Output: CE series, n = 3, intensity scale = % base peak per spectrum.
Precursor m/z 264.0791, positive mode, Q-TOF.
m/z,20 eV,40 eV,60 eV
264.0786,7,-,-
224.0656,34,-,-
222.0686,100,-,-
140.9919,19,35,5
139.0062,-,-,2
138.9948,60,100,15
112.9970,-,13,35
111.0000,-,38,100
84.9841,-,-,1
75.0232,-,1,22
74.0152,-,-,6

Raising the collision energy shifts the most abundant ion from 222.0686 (C12H13ClNO+) to 111.0000 (C6H4Cl+).
{"adduct": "[M+H-NH3]+", "fragments": "222.0686 C12H13ClNO+; 138.9948 C7H4ClO+; 111.0000 C6H4Cl+; 75.0232 C6H3+", "formula": "C14H17ClN2O2", "smiles": "NC(=O)CC1CCCCN1C(=O)c1cccc(Cl)c1"}
